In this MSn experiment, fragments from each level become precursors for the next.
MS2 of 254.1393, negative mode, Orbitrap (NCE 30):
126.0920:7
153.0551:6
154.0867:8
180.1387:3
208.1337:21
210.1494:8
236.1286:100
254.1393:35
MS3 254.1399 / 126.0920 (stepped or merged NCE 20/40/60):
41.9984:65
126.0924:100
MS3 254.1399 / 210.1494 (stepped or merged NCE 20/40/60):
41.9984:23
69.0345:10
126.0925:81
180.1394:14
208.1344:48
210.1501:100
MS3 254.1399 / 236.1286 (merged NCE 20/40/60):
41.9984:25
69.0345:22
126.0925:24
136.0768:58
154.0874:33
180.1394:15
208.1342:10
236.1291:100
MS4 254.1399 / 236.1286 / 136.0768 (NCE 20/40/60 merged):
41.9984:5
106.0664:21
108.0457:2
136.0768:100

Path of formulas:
C13H20NO4-, minus C6H8O3 gives C7H12NO-
C13H20NO4-, minus CO2 gives C12H20NO2-
C13H20NO4-, minus H2O gives C13H18NO3-, minus C5H8O2 gives C8H10NO-
{"adduct": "[M-H]-", "formula": "C13H21NO4", "smiles": "O=C(O)C1CCCC(C(=O)NCC2(CO)CC2)C1"}
